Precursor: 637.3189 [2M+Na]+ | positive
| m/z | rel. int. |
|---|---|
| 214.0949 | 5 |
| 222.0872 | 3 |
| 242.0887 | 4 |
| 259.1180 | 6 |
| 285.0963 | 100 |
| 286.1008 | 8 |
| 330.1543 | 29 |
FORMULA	C14H21N5O3
PRECURSOR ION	C28H42N10NaO6+
FRAGMENTS	330.1543 C14H21N5NaO3+; 285.0963 C12H14N4NaO3+; 214.0949 C10H13N3NaO+
RDBE	7
SMILES	CCNC(=O)NC(=O)CN(C)CC(=O)Nc1cccc(C)n1
INSTRUMENT	Bruker timsTOF Pro 2
COLLISION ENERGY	40 eV
CCS	241.2
